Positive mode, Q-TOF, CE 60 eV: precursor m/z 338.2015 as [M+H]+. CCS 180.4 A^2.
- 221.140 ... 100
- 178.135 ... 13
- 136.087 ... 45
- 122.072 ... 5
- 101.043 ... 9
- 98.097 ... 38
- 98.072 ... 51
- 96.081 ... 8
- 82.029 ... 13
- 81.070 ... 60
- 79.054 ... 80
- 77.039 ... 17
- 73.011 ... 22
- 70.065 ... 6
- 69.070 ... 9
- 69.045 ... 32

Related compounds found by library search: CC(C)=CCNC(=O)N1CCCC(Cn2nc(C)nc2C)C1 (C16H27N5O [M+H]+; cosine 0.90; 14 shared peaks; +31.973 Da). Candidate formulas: C16H27N5OS (+1.8 ppm), C15H29ClFN3O2 (+2.9 ppm), C14H29FN3O3P (+3.5 ppm), C15H31NO5S (+5.7 ppm), C13H23N9O2 (-9.6 ppm); 23 CHNOPSFCl formulas within 10 ppm. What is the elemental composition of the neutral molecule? C16H27N5OS. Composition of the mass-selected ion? C16H28N5OS+. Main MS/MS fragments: 221.140 C11H17N4O+, 136.087 C7H10N3+, 98.097 C6H12N+, 98.072 C4H8N3+, 81.070 C6H9+, 79.054 C6H7+, 73.011 C3H5S+, 69.045 C3H5N2+. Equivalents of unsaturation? 6. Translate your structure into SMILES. CSC1(CNC(=O)N2CCCC(Cn3nc(C)nc3C)C2)CC1.
